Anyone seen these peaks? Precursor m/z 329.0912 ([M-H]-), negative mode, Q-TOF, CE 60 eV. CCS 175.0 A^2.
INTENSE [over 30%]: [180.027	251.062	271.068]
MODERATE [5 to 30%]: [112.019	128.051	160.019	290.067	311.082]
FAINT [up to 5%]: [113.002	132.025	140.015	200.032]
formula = C18H13F3N2O
fragments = 271.068 C18H8FN2-; 180.027 C9H4F2NO-; 112.019 C8H2N-
name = N-[2-methyl-5-(trifluoromethyl)phenyl]quinoline-6-carboxamide
smiles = Cc1ccc(C(F)(F)F)cc1NC(=O)c1ccc2ncccc2c1
